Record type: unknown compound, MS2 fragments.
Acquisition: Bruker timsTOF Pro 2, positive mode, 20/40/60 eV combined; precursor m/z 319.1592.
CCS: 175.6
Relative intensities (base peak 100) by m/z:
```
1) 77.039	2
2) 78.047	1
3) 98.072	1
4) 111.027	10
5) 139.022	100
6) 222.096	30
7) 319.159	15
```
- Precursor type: [M+H]+
- What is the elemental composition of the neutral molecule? C16H22N4OS
- Elucidated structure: Cc1nc(C)n(C2CCCN(C(=O)c3cc(C)sc3C)C2)n1
